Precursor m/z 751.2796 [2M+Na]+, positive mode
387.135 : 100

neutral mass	364.1457
formula	C18H24N2O4S
fragments	387.135 C18H24N2NaO4S+
groups	amide, sulfonamide, benzene ring, pyrrolidine
smiles	NC(=O)C1C2CCCC2CN1S(=O)(=O)CCc1ccc2c(c1)CCO2
instrument	Bruker timsTOF Pro 2
collision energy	40 eV
ccs	269.4
